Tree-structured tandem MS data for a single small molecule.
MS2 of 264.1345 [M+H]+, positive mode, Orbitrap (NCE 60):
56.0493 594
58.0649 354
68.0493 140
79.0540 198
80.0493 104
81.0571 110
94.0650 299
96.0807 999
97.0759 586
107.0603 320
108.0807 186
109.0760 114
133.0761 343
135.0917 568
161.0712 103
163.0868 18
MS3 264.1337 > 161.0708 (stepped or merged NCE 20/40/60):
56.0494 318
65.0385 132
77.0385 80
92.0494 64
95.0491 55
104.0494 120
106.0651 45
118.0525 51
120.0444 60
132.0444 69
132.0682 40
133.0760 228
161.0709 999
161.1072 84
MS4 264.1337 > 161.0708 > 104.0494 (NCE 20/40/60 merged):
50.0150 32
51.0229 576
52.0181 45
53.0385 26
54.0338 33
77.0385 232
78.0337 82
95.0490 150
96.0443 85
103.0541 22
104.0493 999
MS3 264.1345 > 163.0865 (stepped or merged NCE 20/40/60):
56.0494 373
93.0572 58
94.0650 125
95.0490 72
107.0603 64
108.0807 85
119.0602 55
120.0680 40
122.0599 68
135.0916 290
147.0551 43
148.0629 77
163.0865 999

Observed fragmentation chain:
C13H18N3O3+ -(C4H9NO2)-> C9H9N2O+ -(C2H3NO)-> C7H6N+
C13H18N3O3+ -(C4H7NO2)-> C9H11N2O+
Q: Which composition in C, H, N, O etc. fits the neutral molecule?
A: C13H17N3O3
Q: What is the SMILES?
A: Cc1c(C2C(C(=O)O)CC(=O)N2C2CC2)cnn1C
